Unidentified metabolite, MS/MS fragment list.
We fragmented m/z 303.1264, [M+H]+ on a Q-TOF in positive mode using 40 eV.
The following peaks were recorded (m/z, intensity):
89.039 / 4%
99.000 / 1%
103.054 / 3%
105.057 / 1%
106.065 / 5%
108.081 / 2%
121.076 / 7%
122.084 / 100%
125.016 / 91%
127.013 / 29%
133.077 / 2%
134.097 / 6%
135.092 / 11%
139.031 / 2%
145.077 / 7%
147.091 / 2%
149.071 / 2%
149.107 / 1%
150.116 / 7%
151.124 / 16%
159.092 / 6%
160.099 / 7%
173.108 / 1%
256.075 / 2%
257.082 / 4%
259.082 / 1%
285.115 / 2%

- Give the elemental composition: C17H19ClN2O
- What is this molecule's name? 2-(4-chlorophenyl)-N-[2-(ethylamino)-4-methylphenyl]acetamide
- Identify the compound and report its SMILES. CCNc1cc(C)ccc1NC(=O)Cc1ccc(Cl)cc1
